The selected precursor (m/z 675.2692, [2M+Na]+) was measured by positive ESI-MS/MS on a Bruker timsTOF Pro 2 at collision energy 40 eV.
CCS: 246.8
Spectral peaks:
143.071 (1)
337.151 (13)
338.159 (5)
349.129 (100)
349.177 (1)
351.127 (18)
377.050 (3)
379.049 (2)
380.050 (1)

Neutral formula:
C16H23ClN2O3
Give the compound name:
N-[2-(4-chlorophenoxy)propyl]-3-(hydroxymethyl)piperidine-1-carboxamide
Structural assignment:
CC(CNC(=O)N1CCCC(CO)C1)Oc1ccc(Cl)cc1
